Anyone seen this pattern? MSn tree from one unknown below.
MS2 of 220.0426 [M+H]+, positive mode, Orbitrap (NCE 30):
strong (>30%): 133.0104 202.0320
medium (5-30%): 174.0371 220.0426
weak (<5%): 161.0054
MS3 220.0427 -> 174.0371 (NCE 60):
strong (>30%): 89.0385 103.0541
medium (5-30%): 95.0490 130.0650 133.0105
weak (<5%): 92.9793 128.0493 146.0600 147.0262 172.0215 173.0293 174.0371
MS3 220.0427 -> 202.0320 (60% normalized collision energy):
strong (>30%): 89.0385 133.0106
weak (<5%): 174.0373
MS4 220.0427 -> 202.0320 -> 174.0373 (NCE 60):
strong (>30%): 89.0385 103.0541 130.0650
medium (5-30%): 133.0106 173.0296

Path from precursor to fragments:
C11H10NO2S+ -(CH2O2)-> C10H8NS+
C11H10NO2S+ -(H2O)-> C11H8NOS+ -(CO)-> C10H8NS+
{"formula": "C11H9NO2S", "smiles": "Cc1nc(-c2ccccc2)c(C(=O)O)s1", "name": "2-methyl-4-phenyl-1,3-thiazole-5-carboxylic Acid"}
